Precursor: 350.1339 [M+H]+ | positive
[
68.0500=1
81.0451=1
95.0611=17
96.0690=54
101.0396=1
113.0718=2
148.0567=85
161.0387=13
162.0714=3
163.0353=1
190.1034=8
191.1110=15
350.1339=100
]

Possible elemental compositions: C25H16FN (-0.2 ppm), C17H20FN3O2S (+1.7 ppm), C20H19N3OS (+5.0 ppm), C12H26F2NO4PS (-6.3 ppm), C15H19F4N3S (+8.7 ppm); 78 CHNOPSFCl formulas within 10 ppm
Suggest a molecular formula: C17H20FN3O2S
Major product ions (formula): 190.1034 C12H13FN+; 148.0567 C9H7FN+; 96.0690 C5H8N2+
What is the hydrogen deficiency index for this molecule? 9
Canonical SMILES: Cc1c(S(=O)(=O)N2CC3(CCCC3)c3c(F)cccc32)cnn1C
Instrument: Bruker timsTOF Pro 2
Which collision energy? stepped 20/40/60 eV
CCS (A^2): 179.7
